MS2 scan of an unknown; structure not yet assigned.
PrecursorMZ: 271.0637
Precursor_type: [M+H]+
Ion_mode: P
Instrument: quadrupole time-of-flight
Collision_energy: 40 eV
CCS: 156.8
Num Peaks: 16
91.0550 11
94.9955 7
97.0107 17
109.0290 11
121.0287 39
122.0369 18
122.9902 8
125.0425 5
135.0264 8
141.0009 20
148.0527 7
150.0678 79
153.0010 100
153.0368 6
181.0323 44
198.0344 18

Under [M+H]+, neutral M equals 271.0637 - 1.0073 = 270.0564 Da.
10 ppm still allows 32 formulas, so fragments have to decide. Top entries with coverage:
C10H8F2N4O3 -0.1 ppm, 50%
C12H14O5S +0.8 ppm, 93%
C10H11FN4O2S -8.3 ppm, 93%
Parsimony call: C12H14O5S (+0.8 ppm, RDBE 6) beats C10H11FN4O2S, which covers the fragments equally but needs more heteroatom kinds.
Breaking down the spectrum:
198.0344 C9H10O3S+, loss of C3H5O2
181.0323 C9H9O2S+, loss of C3H6O3
153.0010 C7H5O2S+, loss of C5H10O3
150.0678 C9H10O2+, loss of C3H5O3S
141.0009 C6H5O2S+, loss of C6H10O3
122.0369 C7H6O2+, loss of C5H9O3S
121.0287 C7H5O2+, loss of C5H10O3S
109.0290 C6H5O2+, loss of C6H10O3S
97.0107 C5H5S+, loss of C7H10O5
Bond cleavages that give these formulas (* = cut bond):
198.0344 *S(=O)c1ccc2c(c1)OCCCO2
150.0678 *c1ccc2c(c1)OCCCO2
Candidate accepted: O=C(O)CCS(=O)c1ccc2c(c1)OCCCO2, C12H14O5S.
